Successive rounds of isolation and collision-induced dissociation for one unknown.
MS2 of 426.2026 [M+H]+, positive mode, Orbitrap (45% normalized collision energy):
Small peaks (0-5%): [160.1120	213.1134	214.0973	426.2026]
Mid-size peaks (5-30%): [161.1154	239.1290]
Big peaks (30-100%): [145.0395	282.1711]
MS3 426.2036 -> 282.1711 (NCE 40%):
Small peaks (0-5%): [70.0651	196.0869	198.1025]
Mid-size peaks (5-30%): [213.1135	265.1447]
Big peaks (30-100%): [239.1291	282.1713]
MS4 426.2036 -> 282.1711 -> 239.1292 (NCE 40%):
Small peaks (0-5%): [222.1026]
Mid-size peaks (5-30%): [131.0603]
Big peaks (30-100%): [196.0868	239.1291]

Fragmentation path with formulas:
C24H24N7O+ -(C8H4N2O)-> C16H20N5+ -(C2H5N)-> C14H15N4+
- State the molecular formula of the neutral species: C24H23N7O
- Molecular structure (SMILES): O=C(c1ccc2nc[nH]c2c1)N1CCN(c2nc(-c3ccccn3)nc3c2CCC3)CC1
